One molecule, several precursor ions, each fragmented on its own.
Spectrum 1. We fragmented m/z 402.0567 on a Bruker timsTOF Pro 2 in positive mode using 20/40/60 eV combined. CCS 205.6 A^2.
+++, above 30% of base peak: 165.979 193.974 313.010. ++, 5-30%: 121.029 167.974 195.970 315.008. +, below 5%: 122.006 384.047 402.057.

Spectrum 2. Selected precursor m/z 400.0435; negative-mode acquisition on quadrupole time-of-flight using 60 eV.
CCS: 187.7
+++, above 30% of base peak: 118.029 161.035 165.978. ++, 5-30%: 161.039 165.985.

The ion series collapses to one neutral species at 401.0494 from 402.0567 as [M+H]+, 401.0508 from 400.0435 as [M-H]-.
1. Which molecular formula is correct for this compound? C18H15N3O4S2
2. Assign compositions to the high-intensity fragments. from the [M+H]+ precursor, 384.047 C18H14N3O3S2+; 313.010 C15H9N2O2S2+; 193.974 C8H4NOS2+; 165.979 C7H4NS2+
3. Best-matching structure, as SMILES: O=C(O)CCNC(=O)c1ccc(NC(=O)c2cnc(-c3ccsc3)s2)cc1
